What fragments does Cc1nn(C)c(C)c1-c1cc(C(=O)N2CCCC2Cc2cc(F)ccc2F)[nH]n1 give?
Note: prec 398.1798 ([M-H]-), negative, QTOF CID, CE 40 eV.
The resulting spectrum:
175.099|100 "C9H11N4-",
218.105|98 "C10H12N5O-",
398.181|30 "C21H22F2N5O-",
134.072|22 "C7H8N3-",
175.104|15,
160.079|7,
219.102|5,
127.035|5 "C7H5F2-",
160.073|4,
113.023|3,
132.059|2
Ion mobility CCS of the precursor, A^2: 201.7
